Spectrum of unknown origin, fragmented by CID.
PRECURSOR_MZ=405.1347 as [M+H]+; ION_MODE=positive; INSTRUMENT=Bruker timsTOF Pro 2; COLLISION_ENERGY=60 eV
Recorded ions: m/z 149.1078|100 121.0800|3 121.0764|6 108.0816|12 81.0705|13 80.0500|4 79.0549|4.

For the [M+H]+ case the neutral comes to 405.1347 - 1.0073 = 404.1274 Da.
Accurate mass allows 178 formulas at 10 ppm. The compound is C17H20N6O4S (+1.9 ppm, 11 rings plus double bonds).
Peak-by-peak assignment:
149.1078 C9H13N2+, loss of C8H8N4O4S
121.0764 C7H9N2+, loss of C10H12N4O4S
ID: c1(S(=O)(=O)NCc2nc(C)n3c2CCCC3)cnc2c(c1)c(=O)[nH]c(=O)n2C  FORMULA: C17H20N6O4S
